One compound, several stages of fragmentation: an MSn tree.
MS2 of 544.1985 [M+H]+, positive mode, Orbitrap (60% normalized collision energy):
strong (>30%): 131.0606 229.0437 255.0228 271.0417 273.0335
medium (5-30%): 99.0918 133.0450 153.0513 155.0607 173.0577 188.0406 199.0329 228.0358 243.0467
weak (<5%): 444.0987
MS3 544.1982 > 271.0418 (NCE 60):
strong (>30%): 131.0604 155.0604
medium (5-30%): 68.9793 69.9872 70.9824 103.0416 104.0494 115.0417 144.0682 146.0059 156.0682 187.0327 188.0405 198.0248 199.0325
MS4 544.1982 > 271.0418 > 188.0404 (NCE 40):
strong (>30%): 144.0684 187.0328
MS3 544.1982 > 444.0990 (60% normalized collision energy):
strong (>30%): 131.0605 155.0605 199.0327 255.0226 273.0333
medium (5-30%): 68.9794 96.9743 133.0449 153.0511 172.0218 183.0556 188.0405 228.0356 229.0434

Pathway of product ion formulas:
C27H29F3N5O2S+ -(C5H12N2)-> C22H17F3N3O2S+
FORMULA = C27H28F3N5O2S
CLASS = Trifluoromethylbenzenes
SMILES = CC(Oc1cc(-n2cnc3ccc(CN4CCN(C)CC4)cc32)sc1C(N)=O)c1ccccc1C(F)(F)F
